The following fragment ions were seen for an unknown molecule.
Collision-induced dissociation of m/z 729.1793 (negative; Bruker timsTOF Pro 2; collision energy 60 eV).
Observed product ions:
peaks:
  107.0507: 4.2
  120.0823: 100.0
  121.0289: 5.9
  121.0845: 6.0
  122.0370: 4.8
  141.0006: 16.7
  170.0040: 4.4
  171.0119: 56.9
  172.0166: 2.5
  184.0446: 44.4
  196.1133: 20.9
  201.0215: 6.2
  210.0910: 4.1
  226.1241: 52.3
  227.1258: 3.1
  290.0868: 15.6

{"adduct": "[2M-H]-", "formula": "C17H19NO6S", "smiles": "COc1cc(S(=O)(=O)N(C)c2cccc(C)c2)cc(C(=O)O)c1OC"}
